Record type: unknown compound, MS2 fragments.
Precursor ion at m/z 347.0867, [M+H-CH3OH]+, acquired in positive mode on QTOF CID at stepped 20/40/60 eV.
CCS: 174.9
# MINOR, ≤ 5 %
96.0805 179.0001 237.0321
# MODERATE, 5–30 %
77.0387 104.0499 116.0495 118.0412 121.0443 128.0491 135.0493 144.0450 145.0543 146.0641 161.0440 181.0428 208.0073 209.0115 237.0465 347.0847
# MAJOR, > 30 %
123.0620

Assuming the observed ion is [M+H-CH3OH]+, M is 347.0867 + 31.0189 = 378.1056 Da.
Filtering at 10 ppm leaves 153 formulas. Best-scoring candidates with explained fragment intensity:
C11H19FN8O2S2 0.0 ppm, 100%
C15H20F2N2O5S -1.2 ppm, 100%
C18H19FN2O4S +1.8 ppm, 100%
Coverage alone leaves C18H19FN2O4S and C11H19FN8O2S2 tied. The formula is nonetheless C18H19FN2O4S (+1.8 ppm, RDBE 10).
Breaking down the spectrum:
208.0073 C9H6NO3S+, loss of C8H10FN
181.0428 C8H9N2OS+, loss of C9H7FO2
128.0491 C9H6N+, loss of C8H10FNO3S
123.0620 C8H8F+, loss of C9H8N2O3S
116.0495 C8H6N+, loss of C9H10FNO3S
Substructure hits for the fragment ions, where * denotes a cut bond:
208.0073 *S(=O)(=O)c1ccc2c(c1)C(=O)NCC2
123.0620 *Cc1ccc(F)c(C*)c1
With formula C18H19FN2O4S, the structure that explains the spectrum is COCc1cc(CNS(=O)(=O)c2ccc3c(c2)C(=O)NCC3)ccc1F.
